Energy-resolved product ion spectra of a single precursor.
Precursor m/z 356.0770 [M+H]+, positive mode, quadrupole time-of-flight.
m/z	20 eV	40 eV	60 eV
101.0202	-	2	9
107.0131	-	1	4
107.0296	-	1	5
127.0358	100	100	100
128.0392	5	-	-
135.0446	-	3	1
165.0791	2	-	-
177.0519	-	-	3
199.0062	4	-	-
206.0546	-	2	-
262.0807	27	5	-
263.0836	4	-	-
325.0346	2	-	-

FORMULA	C16H15F2NO4S
SMILES	CN(Cc1ccc(F)c(F)c1)S(=O)(=O)c1ccc2c(c1)OCCO2
